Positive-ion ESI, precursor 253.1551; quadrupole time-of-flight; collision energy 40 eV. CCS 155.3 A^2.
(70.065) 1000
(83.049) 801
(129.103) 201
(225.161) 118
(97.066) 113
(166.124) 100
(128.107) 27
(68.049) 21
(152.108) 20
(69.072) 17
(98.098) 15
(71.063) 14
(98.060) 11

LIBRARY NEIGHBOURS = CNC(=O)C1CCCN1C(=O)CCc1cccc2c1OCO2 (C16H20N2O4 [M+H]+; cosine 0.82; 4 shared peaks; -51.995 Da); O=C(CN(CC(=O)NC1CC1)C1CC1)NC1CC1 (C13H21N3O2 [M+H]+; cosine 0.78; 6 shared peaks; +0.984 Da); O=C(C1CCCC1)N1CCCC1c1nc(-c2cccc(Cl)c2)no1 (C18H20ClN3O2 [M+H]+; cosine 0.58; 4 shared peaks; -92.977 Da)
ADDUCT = [M+H-H2O]+
NEUTRAL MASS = 270.1580
FORMULA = C13H22N2O4
RDBE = 4
NAME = 3,3-dimethyl-5-[2-(methylcarbamoyl)pyrrolidin-1-yl]-5-oxopentanoic acid
SMILES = CNC(=O)C1CCCN1C(=O)CC(C)(C)CC(=O)O
